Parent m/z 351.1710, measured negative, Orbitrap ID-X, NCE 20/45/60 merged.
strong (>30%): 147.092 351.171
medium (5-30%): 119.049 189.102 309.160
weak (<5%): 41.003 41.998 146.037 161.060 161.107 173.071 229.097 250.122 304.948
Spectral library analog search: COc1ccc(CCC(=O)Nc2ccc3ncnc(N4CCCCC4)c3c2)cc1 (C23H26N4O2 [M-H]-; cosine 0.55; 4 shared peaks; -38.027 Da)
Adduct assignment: [M-H]-
Monoisotopic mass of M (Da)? 352.1787
Best-fit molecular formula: C21H24N2O3
Formula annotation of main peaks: 309.160 C19H21N2O2-, 229.097 C13H13N2O2-, 189.102 C11H13N2O-, 161.107 C10H13N2-, 147.092 C9H11N2-, 119.049 C8H7O-, 41.998 CNO-
Detected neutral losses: C2H2O (ketene) to 309.160
Note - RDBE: 11
What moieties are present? amide; methoxy; benzene ring
SMILES: COc1ccc(CCC(=O)Nc2ccc3c(c2)N(C(C)=O)CCC3)cc1
